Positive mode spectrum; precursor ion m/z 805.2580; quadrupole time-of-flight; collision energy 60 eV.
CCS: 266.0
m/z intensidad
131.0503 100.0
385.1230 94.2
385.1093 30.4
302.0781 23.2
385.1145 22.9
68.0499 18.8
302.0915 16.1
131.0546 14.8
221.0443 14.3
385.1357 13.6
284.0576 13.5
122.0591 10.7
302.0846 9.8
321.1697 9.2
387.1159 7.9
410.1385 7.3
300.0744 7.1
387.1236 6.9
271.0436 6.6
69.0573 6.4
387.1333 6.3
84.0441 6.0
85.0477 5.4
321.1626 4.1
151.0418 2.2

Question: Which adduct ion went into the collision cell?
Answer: [2M+H]+
Question: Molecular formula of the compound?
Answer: C20H22N2O5S
Question: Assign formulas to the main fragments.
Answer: 131.0503 C9H7O+; 122.0591 C7H8NO+; 69.0573 C4H7N+; 68.0499 C4H6N+
Question: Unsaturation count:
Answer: 11
Question: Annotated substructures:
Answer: carboxylic acid, amide, sulfonamide, benzene ring, pyrrolidine
Question: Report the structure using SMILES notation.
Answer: O=C(NCCc1ccc(C(=O)O)cc1)c1cccc(S(=O)(=O)N2CCCC2)c1
